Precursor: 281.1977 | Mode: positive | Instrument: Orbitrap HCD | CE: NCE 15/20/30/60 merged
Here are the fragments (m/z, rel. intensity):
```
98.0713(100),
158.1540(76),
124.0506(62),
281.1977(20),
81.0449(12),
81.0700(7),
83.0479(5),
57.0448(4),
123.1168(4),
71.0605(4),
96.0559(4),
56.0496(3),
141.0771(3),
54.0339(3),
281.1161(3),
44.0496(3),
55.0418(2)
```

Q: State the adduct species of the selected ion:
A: [M+H]+
Q: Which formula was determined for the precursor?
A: C14H25N4O2+
Q: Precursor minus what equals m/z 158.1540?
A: C5H5N3O
Q: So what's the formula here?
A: C14H24N4O2
Q: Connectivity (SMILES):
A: N(C(=O)NC(C)(CO)C1CCCCC1)c1ccnn1C
